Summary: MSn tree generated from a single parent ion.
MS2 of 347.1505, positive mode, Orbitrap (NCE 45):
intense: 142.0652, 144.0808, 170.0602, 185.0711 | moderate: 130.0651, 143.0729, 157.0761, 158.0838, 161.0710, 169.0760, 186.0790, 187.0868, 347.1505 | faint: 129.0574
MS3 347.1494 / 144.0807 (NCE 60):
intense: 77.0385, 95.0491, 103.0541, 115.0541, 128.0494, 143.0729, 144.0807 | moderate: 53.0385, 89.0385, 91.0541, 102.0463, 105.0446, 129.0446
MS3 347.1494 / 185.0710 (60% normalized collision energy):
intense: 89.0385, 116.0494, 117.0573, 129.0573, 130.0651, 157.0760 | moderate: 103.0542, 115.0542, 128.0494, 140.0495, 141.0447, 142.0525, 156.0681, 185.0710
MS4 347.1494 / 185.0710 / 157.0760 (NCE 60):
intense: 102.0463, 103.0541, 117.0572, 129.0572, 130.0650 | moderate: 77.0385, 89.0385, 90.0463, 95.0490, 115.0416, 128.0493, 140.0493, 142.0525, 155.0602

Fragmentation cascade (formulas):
C20H19N4O2+, minus C10H9N3O2 gives C10H10N+
C20H19N4O2+, minus C9H10N2O gives C11H9N2O+, minus CO gives C10H9N2+
adduct: [M+H]+
formula: C20H18N4O2
smiles: c1(C)nc2ccccc2cc1C(=O)NN=Cc1ccc(NC(C)=O)cc1
